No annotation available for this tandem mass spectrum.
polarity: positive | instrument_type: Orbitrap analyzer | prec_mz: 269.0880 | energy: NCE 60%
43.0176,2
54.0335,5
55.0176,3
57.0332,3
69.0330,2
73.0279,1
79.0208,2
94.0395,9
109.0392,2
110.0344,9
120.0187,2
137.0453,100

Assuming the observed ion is [M+H]+, M is 269.0880 - 1.0073 = 268.0807 Da.
With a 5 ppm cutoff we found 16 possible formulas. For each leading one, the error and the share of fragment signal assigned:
C10H12N4O5 -0.2 ppm, 98%
C6H8F4N8 -0.3 ppm, 89%
C11H16N4S2 -3.4 ppm, 81%
C11H13FN4OS +4.9 ppm, 99%
Parsimony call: C10H12N4O5 (-0.2 ppm, RDBE 7) beats C11H13FN4OS, which covers the fragments equally but needs more heteroatom kinds.
Interpreting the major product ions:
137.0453 C5H5N4O+, loss of an anhydropentose (C5H8O4)
57.0332 C3H5O+, loss of C7H8N4O4
55.0176 C3H3O+, loss of C7H10N4O4
Identity: (2R,3S,4R,5R)-2-(hydroxymethyl)-5-(4-hydroxypyrazolo[3,4-d]pyrimidin-1-yl)oxolane-3,4-diol, C10H12N4O5, structure OCC1OC(n2ncc3c(O)ncnc32)C(O)C1O.
Ontology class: Pyrazolo3,4-dpyrimidine glycosides
